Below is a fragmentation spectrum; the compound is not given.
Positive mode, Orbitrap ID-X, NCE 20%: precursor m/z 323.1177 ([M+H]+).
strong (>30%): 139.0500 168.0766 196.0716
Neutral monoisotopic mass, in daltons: 322.1100
Which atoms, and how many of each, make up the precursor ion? C14H19N4O3S+
List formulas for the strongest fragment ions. 196.0716 C8H10N3O3+; 168.0766 C7H10N3O2+; 139.0500 C6H7N2O2+
What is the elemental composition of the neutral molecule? C14H18N4O3S
In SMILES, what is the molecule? COc1nn(C)cc1C(=O)NCC(=O)NCCc1cccs1
